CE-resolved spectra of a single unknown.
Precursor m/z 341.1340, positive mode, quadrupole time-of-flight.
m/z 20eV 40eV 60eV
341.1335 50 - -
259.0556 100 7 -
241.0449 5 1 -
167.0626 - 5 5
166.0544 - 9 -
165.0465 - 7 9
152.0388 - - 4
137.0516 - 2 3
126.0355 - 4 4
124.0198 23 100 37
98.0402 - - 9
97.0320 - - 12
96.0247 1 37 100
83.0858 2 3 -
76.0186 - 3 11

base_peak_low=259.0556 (C10H12FN2O3S+); base_peak_high=96.0247 (C5H3FN+)
ADDUCT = [M+H]+
FRAGMENTS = 259.0556 C10H12FN2O3S+; 124.0198 C6H3FNO+; 96.0247 C5H3FN+; 76.0186 C5H2N+
FORMULA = C16H21FN2O3S
NAME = N-cyclohexyl-N-(1,1-dioxo-1lambda6-thiolan-3-yl)-5-fluoropyridine-3-carboxamide
SMILES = c1ncc(C(=O)N(C2CCCCC2)C2CCS(=O)(=O)C2)cc1F
